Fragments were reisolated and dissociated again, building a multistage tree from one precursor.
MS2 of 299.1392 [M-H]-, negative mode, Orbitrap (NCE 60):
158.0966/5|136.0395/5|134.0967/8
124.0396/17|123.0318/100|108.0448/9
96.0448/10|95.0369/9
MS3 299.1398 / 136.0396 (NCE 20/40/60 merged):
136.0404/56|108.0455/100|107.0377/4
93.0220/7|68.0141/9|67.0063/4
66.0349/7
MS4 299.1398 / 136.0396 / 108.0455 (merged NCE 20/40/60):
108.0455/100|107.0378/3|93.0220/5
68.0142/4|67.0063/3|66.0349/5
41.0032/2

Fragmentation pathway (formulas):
C17H19N2O3-, minus C10H13NO gives C7H6NO2-, minus CO gives C6H6NO-
Q: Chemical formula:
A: C17H20N2O3
Q: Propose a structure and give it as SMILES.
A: Cc1[nH]ccc(=O)c1OCC(=O)Nc1ccc(C(C)C)cc1
